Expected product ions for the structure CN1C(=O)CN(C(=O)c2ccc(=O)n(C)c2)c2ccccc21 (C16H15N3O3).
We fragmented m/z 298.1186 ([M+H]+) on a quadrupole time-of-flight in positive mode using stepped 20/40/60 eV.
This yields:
- 136.0403 <100>
- 298.1189 <54>
- 109.0529 <12>
- 108.0452 <9>
- 95.0136 <9>
- 161.0717 <8>
- 80.0498 <8>
- 138.0544 <4>
- 133.0769 <4>
- 81.0576 <2>
Collision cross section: 172.0
